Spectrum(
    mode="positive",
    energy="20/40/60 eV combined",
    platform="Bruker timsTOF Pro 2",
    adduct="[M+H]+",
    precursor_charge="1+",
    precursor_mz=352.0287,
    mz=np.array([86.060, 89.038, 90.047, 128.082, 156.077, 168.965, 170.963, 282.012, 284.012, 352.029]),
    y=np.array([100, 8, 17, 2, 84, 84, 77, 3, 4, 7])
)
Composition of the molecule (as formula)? C14H14BrN3O3
Fragmentation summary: 168.965 C7H6Br+; 156.077 C6H10N3O2+; 86.060 C4H8NO+
Substructures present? amide, benzene ring, morpholine, aryl bromide
Putative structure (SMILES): O=C(Cc1ccccc1Br)N1CCOCC1c1ncon1
